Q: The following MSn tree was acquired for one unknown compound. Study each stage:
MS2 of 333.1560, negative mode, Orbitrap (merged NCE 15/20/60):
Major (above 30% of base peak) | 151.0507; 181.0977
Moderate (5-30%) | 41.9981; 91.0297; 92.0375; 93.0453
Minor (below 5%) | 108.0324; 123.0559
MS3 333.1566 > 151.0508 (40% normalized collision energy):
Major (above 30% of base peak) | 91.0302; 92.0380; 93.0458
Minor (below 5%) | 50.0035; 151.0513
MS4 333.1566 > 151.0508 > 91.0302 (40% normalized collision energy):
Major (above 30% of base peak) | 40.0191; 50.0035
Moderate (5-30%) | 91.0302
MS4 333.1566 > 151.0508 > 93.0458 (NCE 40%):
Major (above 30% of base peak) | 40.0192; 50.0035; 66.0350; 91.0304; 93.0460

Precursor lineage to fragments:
C16H21N4O4- -(C9H14N2O2)-> C7H7N2O2- -(C2H4O2)-> C5H3N2-
C16H21N4O4- -(C9H14N2O2)-> C7H7N2O2- -(C2H2O2)-> C5H5N2-
How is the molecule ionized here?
[M-H]-
Molecular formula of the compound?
C16H22N4O4
Compound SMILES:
c1(C(=O)OC)cccc(NC(=O)CNC2(C(N)=O)CCCCC2)n1
